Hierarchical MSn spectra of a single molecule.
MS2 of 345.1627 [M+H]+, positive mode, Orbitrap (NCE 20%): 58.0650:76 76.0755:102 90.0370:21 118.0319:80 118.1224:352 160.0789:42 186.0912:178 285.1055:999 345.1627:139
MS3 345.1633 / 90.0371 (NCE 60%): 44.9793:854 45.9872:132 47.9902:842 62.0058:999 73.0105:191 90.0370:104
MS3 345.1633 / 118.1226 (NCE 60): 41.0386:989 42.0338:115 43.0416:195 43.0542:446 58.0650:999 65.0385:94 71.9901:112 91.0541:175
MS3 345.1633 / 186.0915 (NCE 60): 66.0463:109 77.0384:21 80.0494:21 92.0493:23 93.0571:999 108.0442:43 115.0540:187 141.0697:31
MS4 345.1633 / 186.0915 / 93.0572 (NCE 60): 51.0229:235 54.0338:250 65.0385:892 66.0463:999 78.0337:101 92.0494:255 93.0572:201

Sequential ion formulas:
C19H25N2O2S+, minus C16H17NO2 gives C3H8NS+
C19H25N2O2S+, minus C13H9NOS gives C6H16NO+
C19H25N2O2S+, minus C7H13NOS gives C12H12NO+, minus C6H5O gives C6H7N+
formula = C19H24N2O2S
smiles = CC(C)OCCCNC(=S)Nc1ccc(Oc2ccccc2)cc1
